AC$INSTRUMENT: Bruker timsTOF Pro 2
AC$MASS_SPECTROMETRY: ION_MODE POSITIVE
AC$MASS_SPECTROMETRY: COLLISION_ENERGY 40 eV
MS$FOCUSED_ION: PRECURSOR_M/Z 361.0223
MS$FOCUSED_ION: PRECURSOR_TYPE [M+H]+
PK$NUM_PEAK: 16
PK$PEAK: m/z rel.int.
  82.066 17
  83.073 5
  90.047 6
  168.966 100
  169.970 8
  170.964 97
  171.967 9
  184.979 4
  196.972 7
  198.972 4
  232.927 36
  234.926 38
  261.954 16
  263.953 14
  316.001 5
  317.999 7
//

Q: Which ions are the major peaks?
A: 232.927 C7H6BrO2S+; 168.966 C7H6Br+; 82.066 C5H8N+
Q: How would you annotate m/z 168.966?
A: C7H6Br+
Q: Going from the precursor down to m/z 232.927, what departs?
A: C6H12N2O
Q: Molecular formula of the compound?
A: C13H17BrN2O3S
Q: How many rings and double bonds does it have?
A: 6
Q: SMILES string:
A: c1cc(Br)cc(S(=O)(=O)N2CCC(C(N)=O)CC2)c1C
